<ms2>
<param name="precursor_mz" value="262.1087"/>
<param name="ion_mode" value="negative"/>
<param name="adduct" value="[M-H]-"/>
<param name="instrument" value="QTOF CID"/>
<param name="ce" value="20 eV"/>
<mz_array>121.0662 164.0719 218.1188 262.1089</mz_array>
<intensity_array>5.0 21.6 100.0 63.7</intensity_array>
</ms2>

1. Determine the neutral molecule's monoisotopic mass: 263.1158
2. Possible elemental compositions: C14H17NO4 (+0.8 ppm), C7H14F5N5 (-3.6 ppm), C7H14FN7O3 (+6.7 ppm), C5H16F3N7S (+7.5 ppm), C12H14FN5O (-8.6 ppm); 14 CHNOPSFCl formulas within 10 ppm
3. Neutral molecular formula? C14H17NO4
4. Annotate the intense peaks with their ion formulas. 218.1188 C13H16NO2-; 164.0719 C9H10NO2-; 121.0662 C8H9O-
5. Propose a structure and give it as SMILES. CCOc1cccc(C(=O)N2CCC(C(=O)O)C2)c1
